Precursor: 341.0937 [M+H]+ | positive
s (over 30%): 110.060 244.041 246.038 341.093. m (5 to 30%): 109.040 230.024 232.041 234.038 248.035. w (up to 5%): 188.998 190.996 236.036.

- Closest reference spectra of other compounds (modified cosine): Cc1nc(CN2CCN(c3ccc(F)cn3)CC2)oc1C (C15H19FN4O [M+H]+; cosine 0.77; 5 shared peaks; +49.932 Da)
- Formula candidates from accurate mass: C15H18Cl2N4O (+1.9 ppm), C16H18FO5P (-3.4 ppm), C10H12N8O6 (-4.6 ppm), C12H15F3N2O6 (-5.3 ppm); 101 CHNOPSFCl formulas within 10 ppm
- So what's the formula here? C15H18Cl2N4O
- Major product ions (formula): 244.041 C10H12Cl2N3+; 232.041 C9H12Cl2N3+; 230.024 C9H10Cl2N3+; 188.998 C7H7Cl2N2+; 110.060 C6H8NO+; 109.040 C5H5N2O+
- Key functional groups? tertiary amine; pyridine; piperazine; aryl chloride
- Suggested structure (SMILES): Cc1nc(CN2CCN(c3ncc(Cl)cc3Cl)CC2)oc1C
- Instrument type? Bruker timsTOF Pro 2
- CE: 20 eV
- CCS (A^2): 181.3
